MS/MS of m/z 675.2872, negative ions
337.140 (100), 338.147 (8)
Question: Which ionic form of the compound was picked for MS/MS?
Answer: [2M-H]-
Question: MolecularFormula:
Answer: C16H22N2O6
Question: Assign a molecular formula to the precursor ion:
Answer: C32H43N4O12-
Question: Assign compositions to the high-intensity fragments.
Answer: 337.140 C16H21N2O6-
Question: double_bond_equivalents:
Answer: 7
Question: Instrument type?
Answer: Bruker timsTOF Pro 2
Question: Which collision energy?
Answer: 20 eV
Question: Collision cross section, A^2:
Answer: 251.8
